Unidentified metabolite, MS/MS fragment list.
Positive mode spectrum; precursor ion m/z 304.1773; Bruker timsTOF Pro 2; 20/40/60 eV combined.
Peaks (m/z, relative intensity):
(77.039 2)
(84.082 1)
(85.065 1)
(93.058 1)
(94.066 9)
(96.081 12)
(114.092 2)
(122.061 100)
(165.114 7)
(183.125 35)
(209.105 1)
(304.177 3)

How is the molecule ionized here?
[M+H]+
From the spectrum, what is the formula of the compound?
C15H21N5O2
Q: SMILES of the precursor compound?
Cc1cc(C)c(C(=O)N2CCCC(O)(Cn3ccnn3)C2)[nH]1
